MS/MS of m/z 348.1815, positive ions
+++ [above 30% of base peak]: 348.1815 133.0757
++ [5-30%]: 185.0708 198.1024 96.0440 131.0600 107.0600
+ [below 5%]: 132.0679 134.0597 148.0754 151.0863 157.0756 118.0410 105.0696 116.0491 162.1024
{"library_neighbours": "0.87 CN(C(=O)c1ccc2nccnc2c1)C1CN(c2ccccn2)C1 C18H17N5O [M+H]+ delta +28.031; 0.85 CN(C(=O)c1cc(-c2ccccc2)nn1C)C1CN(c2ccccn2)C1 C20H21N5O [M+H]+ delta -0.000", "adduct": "[M+H]+", "neutral_mass": "347.1746", "candidate_formulas": "C14H28F3NO3S (+0.1 ppm), C20H21N5O (-1.1 ppm), C9H26FN7O4S (-2.5 ppm); 19 CHNOPSFCl formulas within 5 ppm", "formula": "C20H21N5O", "precursor_ion": "C20H22N5O+", "fragments": "198.1024 C12H12N3+, 185.0708 C11H9N2O+, 133.0757 C8H9N2+", "groups": "amide, benzene ring, pyridine, imidazole", "smiles": "CN(C(=O)c1ccc(Cn2ccnc2)cc1)C1CN(c2ccccn2)C1", "instrument": "Orbitrap ID-X", "collision_energy": "NCE 20/45/60 merged"}
